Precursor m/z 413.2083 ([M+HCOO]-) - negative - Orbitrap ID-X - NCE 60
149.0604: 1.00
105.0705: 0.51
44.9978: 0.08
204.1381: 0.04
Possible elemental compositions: C22H28N2O3 (+0.3 ppm), C14H30ClFN6O2 (-0.5 ppm), C17H28F4N2O2 (+3.8 ppm); 22 CHNOPSFCl formulas within 5 ppm
Candidate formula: C22H28N2O3
Main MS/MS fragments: 149.0604 C9H9O2-; 105.0705 C8H9-
Known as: Methoxyfenozide
Top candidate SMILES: COc1cccc(C(=O)NN(C(=O)c2cc(C)cc(C)c2)C(C)(C)C)c1C
